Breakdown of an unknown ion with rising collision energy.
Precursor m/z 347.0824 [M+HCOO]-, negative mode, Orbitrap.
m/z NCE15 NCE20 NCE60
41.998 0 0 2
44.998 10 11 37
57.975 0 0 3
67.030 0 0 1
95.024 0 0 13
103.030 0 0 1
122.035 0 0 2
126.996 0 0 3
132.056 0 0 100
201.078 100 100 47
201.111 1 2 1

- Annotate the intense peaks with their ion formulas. 132.056 C7H6N3-, 95.024 C4H3N2O-
- Provide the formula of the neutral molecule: C14H14N4O2S
- Deduced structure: O=C(CC1CSc2nccc(=O)n21)NCc1cccnc1
